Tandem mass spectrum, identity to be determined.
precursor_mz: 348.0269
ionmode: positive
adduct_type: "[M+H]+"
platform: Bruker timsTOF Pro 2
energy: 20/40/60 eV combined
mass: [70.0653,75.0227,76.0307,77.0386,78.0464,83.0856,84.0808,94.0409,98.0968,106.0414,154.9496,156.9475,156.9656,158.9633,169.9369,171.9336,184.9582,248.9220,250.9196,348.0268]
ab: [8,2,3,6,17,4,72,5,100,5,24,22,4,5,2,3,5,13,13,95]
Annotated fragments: 248.9220 C7H6BrO3S+, 154.9496 C6H4Br+, 98.0968 C6H12N+, 84.0808 C5H10N+, 78.0464 C6H6+. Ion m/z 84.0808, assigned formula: C5H10N+. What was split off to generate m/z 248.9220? C6H13N. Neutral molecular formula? C13H18BrNO3S. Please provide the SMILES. Brc1ccc(OC)c(S(=O)(=O)N2CCCC(C)C2)c1.
